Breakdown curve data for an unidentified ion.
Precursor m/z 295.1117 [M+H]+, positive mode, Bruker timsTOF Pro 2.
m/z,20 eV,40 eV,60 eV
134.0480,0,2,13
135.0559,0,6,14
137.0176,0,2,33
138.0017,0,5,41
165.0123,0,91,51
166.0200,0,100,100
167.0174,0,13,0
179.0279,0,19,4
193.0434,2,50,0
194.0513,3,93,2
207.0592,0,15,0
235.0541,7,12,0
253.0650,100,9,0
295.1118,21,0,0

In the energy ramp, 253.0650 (C11H13N2O3S+) starts as the base peak and 166.0200 (C7H6N2OS+) ends as it.
- Major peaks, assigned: 253.0650 C11H13N2O3S+, 235.0541 C11H11N2O2S+, 207.0592 C10H11N2OS+, 194.0513 C9H10N2OS+, 193.0434 C9H9N2OS+, 179.0279 C8H7N2OS+, 166.0200 C7H6N2OS+, 165.0123 C7H5N2OS+
- Elemental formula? C14H18N2O3S
- What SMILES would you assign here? CCOc1ccc2nc(SCC(=O)OC(C)C)[nH]c2c1
